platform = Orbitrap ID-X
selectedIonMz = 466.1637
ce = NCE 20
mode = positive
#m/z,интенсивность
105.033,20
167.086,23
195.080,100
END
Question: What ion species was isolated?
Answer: [M+H]+
Question: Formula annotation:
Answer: C29H23NO5
Question: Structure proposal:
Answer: O=C(OC(C(=O)c1ccccc1)c1ccccc1)c1cccc(N2C(=O)C3CC=CCC3C2=O)c1
Question: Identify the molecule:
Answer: 2-oxo-1,2-diphenylethyl 3-(1,3-dioxo-1,3,3a,4,7,7a-hexahydro-2H-isoindol-2-yl)benzoate
